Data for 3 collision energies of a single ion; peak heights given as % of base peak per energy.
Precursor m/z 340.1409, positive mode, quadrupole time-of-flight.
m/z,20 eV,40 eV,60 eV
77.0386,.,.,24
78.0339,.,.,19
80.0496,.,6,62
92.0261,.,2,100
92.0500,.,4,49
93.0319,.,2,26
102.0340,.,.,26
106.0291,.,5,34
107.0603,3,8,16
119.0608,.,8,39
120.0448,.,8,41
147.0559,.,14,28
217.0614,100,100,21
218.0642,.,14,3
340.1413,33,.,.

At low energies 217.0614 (C11H9N2O3+) dominates the spectrum; 92.0261 (C4H2N3+) does so at high energies.
- Which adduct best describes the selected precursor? [M+H]+
- Give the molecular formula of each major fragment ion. 217.0614 C11H9N2O3+; 147.0559 C8H7N2O+; 120.0448 C7H6NO+; 107.0603 C6H7N2+; 106.0291 C6H4NO+; 102.0340 C7H4N+; 92.0500 C6H6N+; 92.0261 C4H2N3+
- Which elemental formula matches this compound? C17H17N5O3
- Structure, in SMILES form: Cc1nc(COc2cccc(C(=O)N3CCc4[nH]ncc4C3)c2)no1
- So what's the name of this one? 5-methyl-3-[(3-{1H,4H,5H,6H,7H-pyrazolo[4,3-c]pyridine-5-carbonyl}phenoxy)methyl]-1,2,4-oxadiazole
